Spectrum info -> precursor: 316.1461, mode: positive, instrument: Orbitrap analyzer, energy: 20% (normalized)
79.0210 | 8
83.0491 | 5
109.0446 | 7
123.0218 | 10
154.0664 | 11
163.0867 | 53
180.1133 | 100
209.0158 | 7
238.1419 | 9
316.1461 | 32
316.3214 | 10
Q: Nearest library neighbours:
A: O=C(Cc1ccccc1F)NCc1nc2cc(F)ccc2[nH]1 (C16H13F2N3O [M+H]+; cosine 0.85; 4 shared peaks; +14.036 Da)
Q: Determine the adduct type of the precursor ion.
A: [M+H-H2O]+
Q: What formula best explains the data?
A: C17H20FN3O3
Q: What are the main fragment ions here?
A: 180.1133 C9H14N3O+; 163.0867 C9H11N2O+; 154.0664 C8H9FNO+
Q: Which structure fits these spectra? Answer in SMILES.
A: Cc1noc(C2CC(O)C(CNC(=O)Cc3ccc(F)cc3)C2)n1
